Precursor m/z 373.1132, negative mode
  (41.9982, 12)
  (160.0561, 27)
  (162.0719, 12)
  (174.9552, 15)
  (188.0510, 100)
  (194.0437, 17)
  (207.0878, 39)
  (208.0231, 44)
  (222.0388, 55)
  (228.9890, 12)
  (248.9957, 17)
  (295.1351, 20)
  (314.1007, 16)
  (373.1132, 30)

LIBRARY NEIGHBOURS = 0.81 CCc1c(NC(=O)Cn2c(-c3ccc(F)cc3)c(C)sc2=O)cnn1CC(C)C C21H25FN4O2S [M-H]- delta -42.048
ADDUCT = [M-H]-
NEUTRAL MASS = 374.1213
CANDIDATE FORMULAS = C11H22ClF2N6O2P (+1.7 ppm), C18H19FN4O2S (-2.1 ppm), C9H21F2N8O2PS (-2.4 ppm), C9H18F3N8O3P (+3.5 ppm); 60 CHNOPSFCl formulas within 5 ppm
FORMULA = C18H19FN4O2S
FRAGMENTS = 194.0437 C10H9FNS-, 41.9982 CNO-
SMILES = CCc1nn(C)cc1NC(=O)Cn1c(-c2ccc(F)cc2)c(C)sc1=O
INSTRUMENT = Orbitrap ID-X
COLLISION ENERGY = NCE 30%
